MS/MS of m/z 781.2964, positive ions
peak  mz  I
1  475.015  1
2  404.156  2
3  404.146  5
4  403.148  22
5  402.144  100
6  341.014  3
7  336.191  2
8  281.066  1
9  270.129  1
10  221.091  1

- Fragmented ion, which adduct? [2M+Na]+
- Formula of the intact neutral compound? C21H21N3O4
- Can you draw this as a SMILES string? CCn1nc(C(=O)OCC(=O)Nc2c(C)cccc2C)c2ccccc2c1=O
- Which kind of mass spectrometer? Bruker timsTOF Pro 2
- Energy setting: 60 eV
- Collision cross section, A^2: 265.7
